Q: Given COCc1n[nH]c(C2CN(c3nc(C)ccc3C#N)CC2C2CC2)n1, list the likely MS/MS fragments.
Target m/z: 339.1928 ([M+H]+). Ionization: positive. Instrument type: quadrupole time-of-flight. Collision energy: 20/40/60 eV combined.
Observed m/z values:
- Faint (<5%): 224.118 [C14H14N3+]	198.103 [C12H12N3+]	197.095	174.103 [C10H12N3+]	146.098	91.054 [C7H7+]
- Moderate (5-30%): 307.167 [C17H19N6+]	279.161	226.135 [C14H16N3+]	210.106	209.108 [C14H13N2+]	196.088 [C12H10N3+]	194.129 [C10H16N3O+]	184.088 [C11H10N3+]	162.103 [C9H12N3+]	146.072 [C8H8N3+]	134.072 [C7H8N3+]	133.064	117.047 [C7H5N2+]
- Intense (>30%): 339.193 [C18H23N6O+]
